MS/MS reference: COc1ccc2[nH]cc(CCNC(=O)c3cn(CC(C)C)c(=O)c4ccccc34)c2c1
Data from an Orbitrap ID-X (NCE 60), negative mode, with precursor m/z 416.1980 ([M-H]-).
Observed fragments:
"m/e","relative abundance"
"41.998","100"
"144.044","93"
"145.052","22"
"157.052","4"
"159.031","2"
"198.091","4"
